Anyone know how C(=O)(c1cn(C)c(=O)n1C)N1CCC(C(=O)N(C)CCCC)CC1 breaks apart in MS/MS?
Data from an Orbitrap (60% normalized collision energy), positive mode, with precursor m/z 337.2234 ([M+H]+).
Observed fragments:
strong (>30%): 182.1540 [C11H20NO+] 139.0501 [C6H7N2O2+] 57.0697 [C4H9+] 42.0338 [C2H4N+]
medium (5-30%): 126.0911 [C7H12NO+] 111.0551 [C5H7N2O+] 83.0602 [C4H7N2+] 58.0286 [C2H4NO+]
